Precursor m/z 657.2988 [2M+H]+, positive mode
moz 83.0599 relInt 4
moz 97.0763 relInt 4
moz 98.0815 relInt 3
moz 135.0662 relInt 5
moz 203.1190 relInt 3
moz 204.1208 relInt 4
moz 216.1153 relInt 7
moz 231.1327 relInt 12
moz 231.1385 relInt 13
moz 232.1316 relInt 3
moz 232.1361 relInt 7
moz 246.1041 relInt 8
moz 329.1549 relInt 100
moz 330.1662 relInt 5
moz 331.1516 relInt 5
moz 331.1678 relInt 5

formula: C16H20N6S
fragments: 231.1327 C11H15N6+; 204.1208 C10H14N5+; 135.0662 C6H7N4+
smiles: Cc1nnc2ccc(N3CCN(CCc4cccs4)CC3)nn12
instrument: Bruker timsTOF Pro 2
collision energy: 60 eV
ccs: 290.4
